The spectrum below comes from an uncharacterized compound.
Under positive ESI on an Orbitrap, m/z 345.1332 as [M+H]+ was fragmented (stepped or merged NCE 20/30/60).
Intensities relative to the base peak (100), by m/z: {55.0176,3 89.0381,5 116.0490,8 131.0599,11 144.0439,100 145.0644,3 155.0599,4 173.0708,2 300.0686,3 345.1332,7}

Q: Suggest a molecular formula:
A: C20H16N4O2
Q: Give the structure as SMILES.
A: O=C(c1cc2ccccc2[nH]1)N1CC(c2nc(-c3ccccc3)no2)C1
